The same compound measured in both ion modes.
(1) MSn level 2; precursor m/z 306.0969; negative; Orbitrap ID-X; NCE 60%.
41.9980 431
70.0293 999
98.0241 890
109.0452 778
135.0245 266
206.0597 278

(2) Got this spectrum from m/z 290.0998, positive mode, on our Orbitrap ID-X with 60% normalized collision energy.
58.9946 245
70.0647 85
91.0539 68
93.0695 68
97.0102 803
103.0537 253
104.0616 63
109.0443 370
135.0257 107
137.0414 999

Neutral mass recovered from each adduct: 307.1042 from 306.0969 as [M-H]-, 307.1031 from 290.0998 as [M+H-H2O]+.
FORMULA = C16H18FNO2S
FRAGMENTS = from the [M-H]- precursor, 109.0452 C7H6F-; 98.0241 C4H4NO2-; 70.0293 C3H4NO-; 41.9980 CNO-
SMILES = c1cscc1CC(C)(O)CNC(=O)Cc1ccc(F)cc1
NAME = 2-(4-fluorophenyl)-N-{2-hydroxy-2-[(thiophen-3-yl)methyl]propyl}acetamide
